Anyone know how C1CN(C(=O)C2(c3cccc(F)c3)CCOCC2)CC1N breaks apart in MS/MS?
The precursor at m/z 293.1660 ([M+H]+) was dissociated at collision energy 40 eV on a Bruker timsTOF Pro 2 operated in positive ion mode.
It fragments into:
179.088 7
165.056 6
161.077 64
151.092 8
151.056 6
149.077 100
146.054 27
145.047 8
135.061 56
134.052 13
124.065 15
123.062 23
123.025 7
121.047 22
109.046 65
